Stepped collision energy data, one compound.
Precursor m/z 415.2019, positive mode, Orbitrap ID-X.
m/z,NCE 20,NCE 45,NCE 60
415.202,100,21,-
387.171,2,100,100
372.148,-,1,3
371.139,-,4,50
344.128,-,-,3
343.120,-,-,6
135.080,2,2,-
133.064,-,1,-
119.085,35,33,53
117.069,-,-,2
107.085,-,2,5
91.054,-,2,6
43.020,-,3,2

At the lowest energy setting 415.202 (C26H27N2O3+) is the base peak; at the highest, 387.171 (C24H23N2O3+) is.
How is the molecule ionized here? [M]+
So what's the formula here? C26H27N2O3+
Class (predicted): Organoheterocyclic compounds > Benzopyrans > 1-benzopyrans
Write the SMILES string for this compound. CCOC(=O)c1ccccc1-c1c2ccc(=[N+](C)C)cc-2oc2cc(N(C)C)ccc12
Structure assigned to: tetramethylrhodamine ethyl ester(1+)
